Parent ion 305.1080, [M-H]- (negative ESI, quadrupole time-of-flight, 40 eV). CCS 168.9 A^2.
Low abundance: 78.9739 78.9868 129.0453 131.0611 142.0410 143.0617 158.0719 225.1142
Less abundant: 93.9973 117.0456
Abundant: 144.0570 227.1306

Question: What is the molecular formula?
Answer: C14H18N4O2S
Question: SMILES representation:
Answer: CS(=O)(=O)N1CCCC(Nc2ncnc3ccccc23)C1
